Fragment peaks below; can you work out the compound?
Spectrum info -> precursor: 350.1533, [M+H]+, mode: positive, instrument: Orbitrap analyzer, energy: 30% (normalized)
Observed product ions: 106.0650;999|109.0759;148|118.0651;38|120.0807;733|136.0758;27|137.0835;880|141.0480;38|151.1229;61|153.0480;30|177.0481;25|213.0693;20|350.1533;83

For [M+H]+ the neutral molecule weighs 350.1533 - 1.0073 = 349.1460.
Accurate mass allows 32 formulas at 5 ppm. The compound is C17H23N3O3S (0.0 ppm, 8 rings plus double bonds).
Assign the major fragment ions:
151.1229 C9H15N2+, loss of C8H9NO3S
137.0835 C8H11NO+, loss of C9H13N2O2S
120.0807 C8H10N+, loss of C9H14N2O3S
109.0759 C6H9N2+, loss of C11H15NO3S
106.0650 C7H8N+, loss of C10H16N2O3S
For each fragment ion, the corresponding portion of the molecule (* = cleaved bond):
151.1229 *c1cn(C)nc1C1CCCC1
137.0835 *N(CCO)c1ccccc1
120.0807 *CCN(*)c1ccccc1
106.0650 *CN(*)c1ccccc1
Correct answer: Cn1cc(S(=O)(=O)N(CCO)c2ccccc2)c(C2CCCC2)n1 with formula C17H23N3O3S
